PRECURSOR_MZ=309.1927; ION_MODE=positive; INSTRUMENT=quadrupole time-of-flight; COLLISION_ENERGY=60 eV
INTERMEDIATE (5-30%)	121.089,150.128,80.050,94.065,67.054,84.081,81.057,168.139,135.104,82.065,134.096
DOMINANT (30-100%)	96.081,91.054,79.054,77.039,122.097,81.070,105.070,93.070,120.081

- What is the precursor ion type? [M+H]+
- Which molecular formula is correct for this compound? C15H24N4O3
- Report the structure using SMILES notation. C1C(CC2CCOC2)CCCN1C(=O)NCc1nonc1C
- Can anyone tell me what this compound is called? N-[(4-methyl-1,2,5-oxadiazol-3-yl)methyl]-3-[(oxolan-3-yl)methyl]piperidine-1-carboxamide
